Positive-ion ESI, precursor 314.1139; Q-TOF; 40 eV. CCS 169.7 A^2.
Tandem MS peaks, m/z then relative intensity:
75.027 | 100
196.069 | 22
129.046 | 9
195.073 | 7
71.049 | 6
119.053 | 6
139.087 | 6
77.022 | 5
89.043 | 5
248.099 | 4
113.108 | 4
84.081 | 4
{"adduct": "[M+H]+", "neutral_mass": "313.1060", "formula": "C14H17F2N3OS", "groups": "alcohol; thioether; benzene ring; pyrimidine", "smiles": "C(O)C(SC)C(C)Nc1nc(C(F)F)nc2ccccc12"}
